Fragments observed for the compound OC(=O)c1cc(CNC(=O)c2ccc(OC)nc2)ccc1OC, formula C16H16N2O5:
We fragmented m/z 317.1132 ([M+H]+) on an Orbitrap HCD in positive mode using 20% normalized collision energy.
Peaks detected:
above 30% of base peak at m/z 165.0547.
5-30% at m/z 136.0393, 299.1034.
below 5% at m/z 135.0441, 317.1140.
